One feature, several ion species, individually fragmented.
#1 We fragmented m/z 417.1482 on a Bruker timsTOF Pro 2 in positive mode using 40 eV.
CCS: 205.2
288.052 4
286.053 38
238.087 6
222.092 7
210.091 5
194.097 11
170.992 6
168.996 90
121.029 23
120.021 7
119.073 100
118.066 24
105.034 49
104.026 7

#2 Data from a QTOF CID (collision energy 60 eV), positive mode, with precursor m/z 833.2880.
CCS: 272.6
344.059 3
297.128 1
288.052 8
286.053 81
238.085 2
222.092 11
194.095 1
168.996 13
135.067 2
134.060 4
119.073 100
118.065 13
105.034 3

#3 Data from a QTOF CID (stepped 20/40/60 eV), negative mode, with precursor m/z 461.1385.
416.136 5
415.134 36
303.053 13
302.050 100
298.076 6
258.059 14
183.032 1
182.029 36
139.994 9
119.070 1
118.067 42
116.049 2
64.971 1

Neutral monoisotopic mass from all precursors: 416.1409 from 417.1482 as [M+H]+; 416.1404 from 833.2880 as [2M+H]+; 416.1403 from 461.1385 as [M+HCOO]-.
1. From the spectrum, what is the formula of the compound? C21H24N2O5S
2. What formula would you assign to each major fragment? from the [M+HCOO]- precursor, 415.134 C21H23N2O5S-, 302.050 C15H12NO4S-, 258.059 C14H12NO2S-, 182.029 C8H8NO2S-, 118.067 C8H8N-
3. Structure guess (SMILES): CC(C)(C)NC(=O)COC(=O)c1cccc(S(=O)(=O)N2CCc3ccccc32)c1
4. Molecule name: (tert-butylcarbamoyl)methyl 3-(2,3-dihydro-1H-indole-1-sulfonyl)benzoate
